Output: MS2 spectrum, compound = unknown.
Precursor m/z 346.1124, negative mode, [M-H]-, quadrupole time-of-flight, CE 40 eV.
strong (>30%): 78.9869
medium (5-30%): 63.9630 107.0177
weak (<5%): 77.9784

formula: C18H21NO4S
name: 2-(ethanesulfonyl)-N-[1-(4-phenoxyphenyl)ethyl]acetamide
smiles: CCS(=O)(=O)CC(=O)NC(C)c1ccc(Oc2ccccc2)cc1
